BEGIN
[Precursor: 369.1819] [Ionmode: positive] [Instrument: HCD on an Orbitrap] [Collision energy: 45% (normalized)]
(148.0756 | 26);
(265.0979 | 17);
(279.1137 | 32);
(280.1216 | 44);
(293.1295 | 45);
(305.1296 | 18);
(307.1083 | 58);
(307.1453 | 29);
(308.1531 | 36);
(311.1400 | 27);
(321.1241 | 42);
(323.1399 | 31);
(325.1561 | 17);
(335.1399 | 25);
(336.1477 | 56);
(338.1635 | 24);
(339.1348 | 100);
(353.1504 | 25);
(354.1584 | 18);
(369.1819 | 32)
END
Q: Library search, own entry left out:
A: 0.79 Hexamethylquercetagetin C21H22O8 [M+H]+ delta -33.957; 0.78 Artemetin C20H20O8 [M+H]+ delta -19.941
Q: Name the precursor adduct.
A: [M+H]+
Q: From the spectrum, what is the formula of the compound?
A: C21H24N2O4
Q: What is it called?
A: Tubulin inhibitor 1
Q: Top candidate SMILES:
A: CCOc1ccc(-c2cn(C)nc2-c2cc(OC)c(OC)c(OC)c2)cc1
